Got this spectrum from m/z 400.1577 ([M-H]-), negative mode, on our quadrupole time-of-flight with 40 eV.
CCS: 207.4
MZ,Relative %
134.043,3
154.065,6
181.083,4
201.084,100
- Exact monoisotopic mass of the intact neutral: 401.1652
- What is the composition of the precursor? C23H19FN5O-
- Identify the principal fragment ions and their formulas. 201.084 C12H10FN2-
- Write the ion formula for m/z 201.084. C12H10FN2-
- Proposed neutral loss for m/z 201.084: C11H9N3O
- Formula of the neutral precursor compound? C23H20FN5O
- What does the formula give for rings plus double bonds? 16
- Structural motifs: amide, benzene ring, pyrazole, aryl fluoride
- 2D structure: Cc1ccnn1-c1cccc(NC(=O)c2nn(-c3ccccc3F)c3c2CCC3)c1
